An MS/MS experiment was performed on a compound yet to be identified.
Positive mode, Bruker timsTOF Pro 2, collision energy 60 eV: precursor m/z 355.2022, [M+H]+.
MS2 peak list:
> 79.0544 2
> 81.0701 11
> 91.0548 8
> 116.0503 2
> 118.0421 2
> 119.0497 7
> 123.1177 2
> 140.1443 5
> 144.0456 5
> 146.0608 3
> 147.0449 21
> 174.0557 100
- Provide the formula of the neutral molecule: C21H26N2O3
- Deduced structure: Cc1ccc2c(c1)C(=O)N(CCC(=O)N1CCCC3CCCCC31)C2=O
